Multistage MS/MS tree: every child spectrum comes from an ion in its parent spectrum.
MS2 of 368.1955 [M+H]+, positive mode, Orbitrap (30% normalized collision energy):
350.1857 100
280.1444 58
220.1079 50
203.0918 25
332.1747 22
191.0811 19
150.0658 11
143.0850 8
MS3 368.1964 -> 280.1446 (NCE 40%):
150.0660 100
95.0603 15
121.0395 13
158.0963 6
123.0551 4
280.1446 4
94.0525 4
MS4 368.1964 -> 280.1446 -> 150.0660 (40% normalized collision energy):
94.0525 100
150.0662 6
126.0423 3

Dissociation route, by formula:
C21H26N3O3+ -(C4H8O2)-> C17H18N3O+ -(C10H10)-> C7H8N3O+
formula: C21H25N3O3
smiles: CC(C)C(=O)Nc1cc(C(=O)N2CCC(O)(c3ccccc3)CC2)ccn1
